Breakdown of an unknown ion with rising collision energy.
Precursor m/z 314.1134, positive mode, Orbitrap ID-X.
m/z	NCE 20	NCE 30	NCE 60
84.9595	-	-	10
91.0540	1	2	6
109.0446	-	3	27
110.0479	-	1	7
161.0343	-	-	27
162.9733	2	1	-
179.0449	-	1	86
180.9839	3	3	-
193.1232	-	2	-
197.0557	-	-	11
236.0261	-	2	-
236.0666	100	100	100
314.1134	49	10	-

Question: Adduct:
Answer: [M+H]+
Question: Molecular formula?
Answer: C16H15N3O4
Question: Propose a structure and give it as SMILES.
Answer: Cn1c(=O)c2c(=O)c(Cc3ccccc3)c(O)[nH]c2n(C)c1=O
